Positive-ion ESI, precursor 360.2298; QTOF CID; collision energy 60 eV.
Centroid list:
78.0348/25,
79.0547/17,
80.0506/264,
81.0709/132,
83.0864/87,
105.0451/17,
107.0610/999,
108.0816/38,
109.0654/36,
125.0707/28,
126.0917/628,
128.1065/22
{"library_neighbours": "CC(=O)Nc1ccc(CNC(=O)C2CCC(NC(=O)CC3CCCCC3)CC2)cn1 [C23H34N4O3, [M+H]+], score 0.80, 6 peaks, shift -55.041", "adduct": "[M+H]+", "formula": "C20H29N3O3", "precursor_ion": "C20H30N3O3+", "smiles": "O=C(CC1CCCC1)NC1CCC(C(=O)Nc2cnccc2CO)CC1"}
